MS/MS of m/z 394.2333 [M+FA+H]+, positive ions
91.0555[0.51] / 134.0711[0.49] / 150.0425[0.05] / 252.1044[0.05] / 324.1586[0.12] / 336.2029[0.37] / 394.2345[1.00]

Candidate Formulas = C19H29N3O3 (-1.0 ppm), C14H30ClN7O (+1.5 ppm), C14H29F4N3O2 (+2.7 ppm), C12H26FN9O2 (+3.4 ppm), C16H30FN3O4 (-4.3 ppm); 18 CHNOPSFCl formulas within 10 ppm
Formula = C19H29N3O3
Smiles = CNC(=O)C1(COC)CCCN1CC(=O)N(C)Cc1ccccc1C
Instrument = Bruker timsTOF Pro 2
Collision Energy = 20/40/60 eV combined
Ccs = 197.2
